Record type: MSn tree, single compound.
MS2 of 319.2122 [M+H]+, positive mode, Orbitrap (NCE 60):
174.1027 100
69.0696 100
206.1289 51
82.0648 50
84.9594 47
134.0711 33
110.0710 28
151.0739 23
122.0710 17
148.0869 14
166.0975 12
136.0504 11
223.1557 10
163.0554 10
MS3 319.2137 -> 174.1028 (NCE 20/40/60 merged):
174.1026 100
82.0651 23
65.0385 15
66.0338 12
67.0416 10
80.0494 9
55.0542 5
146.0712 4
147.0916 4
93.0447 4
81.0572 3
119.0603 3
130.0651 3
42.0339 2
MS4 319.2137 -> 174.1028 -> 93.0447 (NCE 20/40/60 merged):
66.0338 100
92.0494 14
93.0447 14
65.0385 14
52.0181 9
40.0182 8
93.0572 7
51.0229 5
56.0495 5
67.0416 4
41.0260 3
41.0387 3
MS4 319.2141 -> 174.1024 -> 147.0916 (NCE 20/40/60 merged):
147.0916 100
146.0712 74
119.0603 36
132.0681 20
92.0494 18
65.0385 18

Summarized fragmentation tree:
C17H27N4O2+ -(C7H15NO2)-> C10H12N3+ -(C5H7N)-> C5H5N2+
C17H27N4O2+ -(C7H15NO2)-> C10H12N3+ -(CHN)-> C9H11N2+
Formula	C17H26N4O2
Smiles	COC1CC(CNC(=O)C2CCCC2)N(c2cc(C)ncn2)C1
